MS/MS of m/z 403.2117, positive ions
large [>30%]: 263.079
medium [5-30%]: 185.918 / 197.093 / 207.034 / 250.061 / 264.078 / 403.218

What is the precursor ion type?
[M+Na]+
Which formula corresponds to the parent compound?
C22H28N4O2
Formula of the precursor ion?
C22H28N4NaO2+
Which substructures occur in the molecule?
tertiary amine, urea, benzene ring, pyridine, piperidine, piperazine
Structure, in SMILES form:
O=C(NCc1ccc(Cn2ccccc2=O)cc1)N1CCN2CCCCC2C1
Instrument:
Bruker timsTOF Pro 2
Which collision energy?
40 eV
CCS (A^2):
198.7
